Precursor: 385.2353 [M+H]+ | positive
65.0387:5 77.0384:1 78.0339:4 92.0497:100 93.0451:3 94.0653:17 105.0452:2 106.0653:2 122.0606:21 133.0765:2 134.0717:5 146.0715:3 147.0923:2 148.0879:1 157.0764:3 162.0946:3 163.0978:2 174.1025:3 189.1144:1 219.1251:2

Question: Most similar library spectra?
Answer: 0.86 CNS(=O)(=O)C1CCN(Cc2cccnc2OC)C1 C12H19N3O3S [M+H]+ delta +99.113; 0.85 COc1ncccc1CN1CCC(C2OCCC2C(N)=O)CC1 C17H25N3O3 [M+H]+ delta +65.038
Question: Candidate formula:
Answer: C20H28N6O2
Question: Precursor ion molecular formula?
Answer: C20H29N6O2+
Question: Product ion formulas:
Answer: 174.1025 C10H12N3+; 146.0715 C8H8N3+; 134.0717 C7H8N3+; 122.0606 C7H8NO+; 94.0653 C6H8N+; 92.0497 C6H6N+; 78.0339 C5H4N+; 65.0387 C5H5+
Question: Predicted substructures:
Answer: amide, methoxy, secondary amine, pyridine, pyrrolidine, pyrimidine
Question: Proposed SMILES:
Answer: c1(OC)ncccc1CNC1CCN(c2nc(C(=O)N(C)C)nc(C)c2C)C1
Question: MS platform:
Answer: Bruker timsTOF Pro 2
Question: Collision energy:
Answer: 60 eV
Question: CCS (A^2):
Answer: 193.1
